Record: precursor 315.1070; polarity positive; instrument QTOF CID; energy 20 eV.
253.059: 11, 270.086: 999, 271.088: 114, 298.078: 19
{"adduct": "[M+H]+", "formula": "C13H13F3N4O2", "fragments": "270.086 C12H11F3N3O+", "rdbe": "8", "smiles": "CC1OCCN(c2nc(C(F)(F)F)ccc2C#N)C1C(N)=O"}
